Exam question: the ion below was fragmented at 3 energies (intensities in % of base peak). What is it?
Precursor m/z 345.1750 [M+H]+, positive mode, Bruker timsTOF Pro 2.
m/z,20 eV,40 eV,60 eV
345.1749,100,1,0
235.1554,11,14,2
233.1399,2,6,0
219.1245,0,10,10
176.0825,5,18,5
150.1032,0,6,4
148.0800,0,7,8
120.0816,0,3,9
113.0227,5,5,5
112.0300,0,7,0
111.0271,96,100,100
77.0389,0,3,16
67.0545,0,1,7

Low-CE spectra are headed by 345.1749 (C18H25N4OS+); high-CE spectra are headed by 111.0271 (C6H7S+).
Interpreted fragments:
235.1554 C12H19N4O+, 219.1245 C11H15N4O+, 176.0825 C9H10N3O+, 111.0271 C6H7S+
Formula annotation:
C18H24N4OS
Structure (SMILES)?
Cc1ccsc1CN(C(=O)c1ccc(N2CCCC2)nn1)C(C)C
